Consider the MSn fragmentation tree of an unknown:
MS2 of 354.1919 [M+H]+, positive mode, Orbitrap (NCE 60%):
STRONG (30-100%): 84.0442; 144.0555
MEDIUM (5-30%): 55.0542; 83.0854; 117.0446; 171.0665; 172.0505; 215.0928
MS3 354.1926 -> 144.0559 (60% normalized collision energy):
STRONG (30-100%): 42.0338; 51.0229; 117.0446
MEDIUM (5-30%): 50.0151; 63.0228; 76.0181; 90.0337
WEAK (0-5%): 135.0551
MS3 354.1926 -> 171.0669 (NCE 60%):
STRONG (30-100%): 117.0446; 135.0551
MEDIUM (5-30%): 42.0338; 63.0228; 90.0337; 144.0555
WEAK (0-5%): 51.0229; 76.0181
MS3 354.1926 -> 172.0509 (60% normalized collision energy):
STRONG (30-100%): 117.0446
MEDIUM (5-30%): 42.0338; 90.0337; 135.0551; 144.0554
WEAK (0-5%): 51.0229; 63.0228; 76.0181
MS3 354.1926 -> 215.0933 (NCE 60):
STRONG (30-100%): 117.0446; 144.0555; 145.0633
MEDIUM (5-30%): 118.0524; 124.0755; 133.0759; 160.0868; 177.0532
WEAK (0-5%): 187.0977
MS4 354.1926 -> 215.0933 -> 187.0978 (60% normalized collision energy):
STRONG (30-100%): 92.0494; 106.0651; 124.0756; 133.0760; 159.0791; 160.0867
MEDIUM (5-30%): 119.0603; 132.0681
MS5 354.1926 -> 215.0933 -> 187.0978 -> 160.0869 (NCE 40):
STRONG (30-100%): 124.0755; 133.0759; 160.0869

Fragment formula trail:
C19H24N5O2+ -(C11H18N2O2)-> C8H6N3+
C19H24N5O2+ -(C10H17NO2)-> C9H7N4+
C19H24N5O2+ -(C10H18N2O)-> C9H6N3O+
C19H24N5O2+ -(C8H13NO)-> C11H11N4O+ -(CO)-> C10H11N4+ -(CHN)-> C9H10N3+
Composition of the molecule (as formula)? C19H23N5O2. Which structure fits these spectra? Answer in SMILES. O=C(NC1CCN(C2CCCCC2)C1=O)c1ccnc(-c2ncc[nH]2)c1.
